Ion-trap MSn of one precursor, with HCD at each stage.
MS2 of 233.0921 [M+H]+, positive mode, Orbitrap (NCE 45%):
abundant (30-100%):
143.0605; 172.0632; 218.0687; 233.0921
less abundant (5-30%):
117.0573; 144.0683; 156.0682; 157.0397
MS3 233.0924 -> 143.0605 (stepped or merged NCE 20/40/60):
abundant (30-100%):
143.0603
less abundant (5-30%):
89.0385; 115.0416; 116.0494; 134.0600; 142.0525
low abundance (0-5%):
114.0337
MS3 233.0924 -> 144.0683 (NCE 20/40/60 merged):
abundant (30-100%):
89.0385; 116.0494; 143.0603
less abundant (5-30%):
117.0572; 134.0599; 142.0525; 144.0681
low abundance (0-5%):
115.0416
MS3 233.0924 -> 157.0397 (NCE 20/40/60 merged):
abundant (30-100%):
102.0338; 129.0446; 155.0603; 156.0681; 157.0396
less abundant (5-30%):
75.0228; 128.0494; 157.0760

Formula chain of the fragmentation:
C12H13N2O3+ -(C3H6O3)-> C9H7N2+
C12H13N2O3+ -(C3H5O3)-> C9H8N2+
C12H13N2O3+ -(C3H8O2)-> C9H5N2O+
- Determine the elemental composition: C12H12N2O3
- Candidate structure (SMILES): COc1ccc(C)cc1-n1ccc(C(=O)O)n1
